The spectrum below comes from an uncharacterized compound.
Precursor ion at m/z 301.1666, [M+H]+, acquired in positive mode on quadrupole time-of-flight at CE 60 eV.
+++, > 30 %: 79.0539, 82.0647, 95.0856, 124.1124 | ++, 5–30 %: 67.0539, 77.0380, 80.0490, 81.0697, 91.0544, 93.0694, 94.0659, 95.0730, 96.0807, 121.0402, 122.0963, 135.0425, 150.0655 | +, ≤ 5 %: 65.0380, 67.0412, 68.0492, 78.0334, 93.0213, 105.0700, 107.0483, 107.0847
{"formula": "C16H20N4O2", "rdbe": "9", "smiles": "COc1cnccc1-c1noc(C23CCCCC2NCC3)n1"}
